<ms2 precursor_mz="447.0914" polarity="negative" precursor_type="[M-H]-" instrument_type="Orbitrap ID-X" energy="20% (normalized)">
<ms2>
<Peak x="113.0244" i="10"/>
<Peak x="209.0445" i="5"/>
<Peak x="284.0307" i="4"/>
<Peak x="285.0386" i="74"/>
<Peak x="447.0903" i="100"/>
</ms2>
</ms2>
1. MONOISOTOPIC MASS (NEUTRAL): 448.1006
2. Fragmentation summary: 285.0386 C15H9O6-, 284.0307 C15H8O6-, 209.0445 C10H9O5-, 113.0244 C5H5O3-
3. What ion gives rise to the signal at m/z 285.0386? C15H9O6-
4. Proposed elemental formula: C21H20O11
5. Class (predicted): Flavonoids / Flavonoid glycosides
6. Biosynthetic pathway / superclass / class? Shikimates and Phenylpropanoids / Flavonoids
7. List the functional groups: phenol; alcohol; glycoside; benzene ring
8. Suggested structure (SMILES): O=c1c(OC2OC(CO)C(O)C(O)C2O)c(-c2ccc(O)cc2)oc2cc(O)cc(O)c12
9. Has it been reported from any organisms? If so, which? Camellia sinensis, Phaseolus vulgaris, Ginkgo biloba, Humulus lupulus and others
